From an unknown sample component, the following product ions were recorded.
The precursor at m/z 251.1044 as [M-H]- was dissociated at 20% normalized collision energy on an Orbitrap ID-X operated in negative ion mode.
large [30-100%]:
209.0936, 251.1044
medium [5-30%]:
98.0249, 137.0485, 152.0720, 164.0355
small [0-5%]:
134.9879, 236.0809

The [M-H]- assignment implies a neutral mass of 251.1044 + 1.0073 = 252.1117 Da.
8 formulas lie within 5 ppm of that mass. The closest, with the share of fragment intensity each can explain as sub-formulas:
C9H17FN2O5 -1.9 ppm, 15%
C12H16N2O4 +2.7 ppm, 98%
C10H18F2N2OS +3.5 ppm, 65%
Checked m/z 98.0249 again - fits C4H4NO2- under C12H16N2O4, nothing fits under C10H18F2N2OS.
Note: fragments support C12H16N2O4 best. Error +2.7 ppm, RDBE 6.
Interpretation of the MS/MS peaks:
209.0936 C10H13N2O3-, loss of ketene (C2H2O)
164.0355 C8H6NO3-, loss of C4H9NO
152.0720 C8H10NO2-, loss of C4H5NO2
137.0485 C7H7NO2-, loss of C5H8NO2
98.0249 C4H4NO2-, loss of C8H11NO2
Structure: COc1ccc(OC)c(NC(=O)CNC(C)=O)c1 (C12H16N2O4).
